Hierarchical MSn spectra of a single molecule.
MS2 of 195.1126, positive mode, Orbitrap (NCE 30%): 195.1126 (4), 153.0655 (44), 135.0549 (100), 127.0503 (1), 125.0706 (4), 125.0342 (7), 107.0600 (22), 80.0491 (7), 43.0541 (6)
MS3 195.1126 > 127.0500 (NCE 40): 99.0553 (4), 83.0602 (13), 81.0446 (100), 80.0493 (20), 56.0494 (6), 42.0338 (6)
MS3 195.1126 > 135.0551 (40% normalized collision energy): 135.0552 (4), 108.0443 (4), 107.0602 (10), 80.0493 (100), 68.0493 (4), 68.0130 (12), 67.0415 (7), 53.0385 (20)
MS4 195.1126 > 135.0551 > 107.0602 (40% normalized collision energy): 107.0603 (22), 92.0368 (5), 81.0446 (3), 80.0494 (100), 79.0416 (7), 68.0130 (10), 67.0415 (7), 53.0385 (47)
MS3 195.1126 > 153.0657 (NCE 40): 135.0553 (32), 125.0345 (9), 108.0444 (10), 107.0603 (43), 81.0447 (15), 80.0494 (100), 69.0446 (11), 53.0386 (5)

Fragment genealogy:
C10H15N2O2+ -(C3H8O)-> C7H7N2O+ -(CO)-> C6H7N2+
C10H15N2O2+ -(C3H6)-> C7H9N2O2+
Which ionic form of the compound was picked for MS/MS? [M+H]+
Formula: C10H14N2O2
Write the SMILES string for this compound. CC(C)n1ncc(C(=O)O)c1C1CC1
